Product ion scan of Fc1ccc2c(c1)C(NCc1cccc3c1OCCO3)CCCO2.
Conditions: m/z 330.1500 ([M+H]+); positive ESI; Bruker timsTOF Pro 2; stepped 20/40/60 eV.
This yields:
mz_values: [77.039,83.029,91.055,93.070,97.046,103.055,105.034,109.045,115.055,117.070,125.040,137.040,137.077,147.061,149.061,150.048,165.072,166.081,330.150]
intensity_values: [7,3,5,2,3,3,4,80,4,5,21,3,14,2,98,3,100,23,9]
Collision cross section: 174.2
